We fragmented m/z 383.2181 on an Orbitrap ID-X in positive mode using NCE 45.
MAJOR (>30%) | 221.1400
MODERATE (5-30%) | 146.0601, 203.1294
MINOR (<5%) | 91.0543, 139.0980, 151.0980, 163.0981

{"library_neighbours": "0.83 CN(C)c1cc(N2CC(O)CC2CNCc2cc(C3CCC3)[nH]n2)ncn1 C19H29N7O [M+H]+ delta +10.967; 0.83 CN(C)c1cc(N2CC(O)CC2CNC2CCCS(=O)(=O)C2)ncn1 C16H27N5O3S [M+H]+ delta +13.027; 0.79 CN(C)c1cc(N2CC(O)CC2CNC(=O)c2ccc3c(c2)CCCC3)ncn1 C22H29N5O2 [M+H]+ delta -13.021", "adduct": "[M+H]+", "candidate_formulas": "C17H30ClF3N4 (-0.7 ppm), C20H26N6O2 (-2.4 ppm), C22H35ClOS (+2.9 ppm), C28H27F (+3.0 ppm), C18H35ClO6 (-3.6 ppm); 30 CHNOPSFCl formulas within 5 ppm", "formula": "C20H26N6O2", "fragments": "221.1400 C11H17N4O+; 203.1294 C11H15N4+; 146.0601 C9H8NO+", "smiles": "COc1ccc(CNCC2CC(O)CN2c2cc(N(C)C)ncn2)cc1C#N"}
